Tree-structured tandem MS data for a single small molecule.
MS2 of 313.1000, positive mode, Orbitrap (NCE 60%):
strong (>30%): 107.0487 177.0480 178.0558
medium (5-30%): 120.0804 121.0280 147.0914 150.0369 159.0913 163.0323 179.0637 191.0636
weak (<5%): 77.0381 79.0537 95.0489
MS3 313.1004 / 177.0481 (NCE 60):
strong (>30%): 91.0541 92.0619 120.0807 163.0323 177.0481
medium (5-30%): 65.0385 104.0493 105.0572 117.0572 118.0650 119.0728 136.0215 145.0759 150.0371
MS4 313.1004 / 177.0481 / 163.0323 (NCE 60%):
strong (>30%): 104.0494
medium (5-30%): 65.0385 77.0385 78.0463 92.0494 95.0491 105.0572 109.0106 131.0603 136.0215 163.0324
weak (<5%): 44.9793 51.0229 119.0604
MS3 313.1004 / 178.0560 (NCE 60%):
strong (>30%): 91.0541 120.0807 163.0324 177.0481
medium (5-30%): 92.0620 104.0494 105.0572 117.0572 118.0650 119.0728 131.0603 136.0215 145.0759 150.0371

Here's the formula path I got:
C17H17N2O2S+, minus C8H8O2 gives C9H9N2S+, minus CH2 gives C8H7N2S+
C17H17N2O2S+, minus C8H7O2 gives C9H10N2S+
Adduct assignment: [M+H]+
Write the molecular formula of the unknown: C17H16N2O2S
What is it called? 2-[(5,6-dimethyl-1H-benzimidazol-2-yl)sulfanyl]-1-(4-hydroxyphenyl)ethanone
Tentative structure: Cc1cc2nc(SCC(=O)c3ccc(O)cc3)[nH]c2cc1C
